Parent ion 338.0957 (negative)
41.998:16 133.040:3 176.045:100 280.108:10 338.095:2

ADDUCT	[M-H]-
CANDIDATE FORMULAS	C7H17ClF3N7O3 (-1.1 ppm), C10H16ClF2N7O2 (+2.3 ppm), C18H17N3O2S (-3.5 ppm), C11H22N3O5PS (+3.5 ppm), C16H11F2N7 (-4.2 ppm); 36 CHNOPSFCl formulas within 5 ppm
FORMULA	C18H17N3O2S
FRAGMENTS	133.040 C7H5N2O-; 41.998 CNO-
DIAGNOSTIC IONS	41.998 = cyanate
GROUPS	amide, benzene ring, pyridine, thiazole
SMILES	Cc1ccc(-c2nc(NC(=O)c3ccc(=O)n(C)c3)sc2C)cc1
INSTRUMENT	Orbitrap ID-X
COLLISION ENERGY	NCE 45%
